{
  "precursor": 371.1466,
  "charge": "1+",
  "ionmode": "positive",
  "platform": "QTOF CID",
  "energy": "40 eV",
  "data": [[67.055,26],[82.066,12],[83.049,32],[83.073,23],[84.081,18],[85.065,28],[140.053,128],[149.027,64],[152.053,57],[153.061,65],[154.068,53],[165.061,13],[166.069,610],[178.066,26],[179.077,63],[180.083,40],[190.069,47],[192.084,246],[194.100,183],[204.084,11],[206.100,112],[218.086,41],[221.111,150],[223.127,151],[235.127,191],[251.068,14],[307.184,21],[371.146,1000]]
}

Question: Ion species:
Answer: [M+H]+
Question: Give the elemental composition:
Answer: C17H26N2O3S2
Question: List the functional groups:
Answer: sulfonamide, piperidine, thiazole
Question: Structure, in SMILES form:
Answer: N1(S(=O)(=O)CC2CCOC2)CCCC(c2nc3c(s2)CCCC3)C1
